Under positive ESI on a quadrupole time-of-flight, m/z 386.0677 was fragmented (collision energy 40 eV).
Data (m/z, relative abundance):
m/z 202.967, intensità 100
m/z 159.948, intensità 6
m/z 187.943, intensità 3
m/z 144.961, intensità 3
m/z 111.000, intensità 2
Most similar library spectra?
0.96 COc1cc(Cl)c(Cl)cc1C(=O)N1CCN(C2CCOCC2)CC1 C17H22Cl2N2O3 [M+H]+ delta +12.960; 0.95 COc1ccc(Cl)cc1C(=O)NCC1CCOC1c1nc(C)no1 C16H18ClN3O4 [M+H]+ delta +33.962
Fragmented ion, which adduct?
[M+H]+
Proposed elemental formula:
C16H17Cl2N3O4
Annotated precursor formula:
C16H18Cl2N3O4+
Structure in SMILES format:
COc1cc(Cl)c(Cl)cc1C(=O)N1CC(OC)CC1c1nc(C)no1
Name:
5-[(2R,4S)-1-(4,5-dichloro-2-methoxybenzoyl)-4-methoxypyrrolidin-2-yl]-3-methyl-1,2,4-oxadiazole
